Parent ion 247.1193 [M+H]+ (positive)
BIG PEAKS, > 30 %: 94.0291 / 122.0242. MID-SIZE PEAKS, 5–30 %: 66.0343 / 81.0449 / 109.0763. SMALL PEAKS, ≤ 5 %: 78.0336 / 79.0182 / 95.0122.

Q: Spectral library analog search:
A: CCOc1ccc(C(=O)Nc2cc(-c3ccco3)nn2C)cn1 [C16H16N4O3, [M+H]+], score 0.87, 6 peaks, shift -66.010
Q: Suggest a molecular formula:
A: C12H14N4O2
Q: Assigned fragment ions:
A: 122.0242 C6H4NO2+, 94.0291 C5H4NO+, 81.0449 C4H5N2+
Q: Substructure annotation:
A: amide, pyridine, pyrazole
Q: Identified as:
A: 6-hydroxy-N-[3-(1H-pyrazol-1-yl)propyl]pyridine-3-carboxamide
Q: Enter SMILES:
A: O=C(NCCCn1cccn1)c1ccc(O)nc1
Q: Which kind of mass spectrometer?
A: Bruker timsTOF Pro 2
Q: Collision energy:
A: 60 eV
Q: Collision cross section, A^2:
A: 155.2
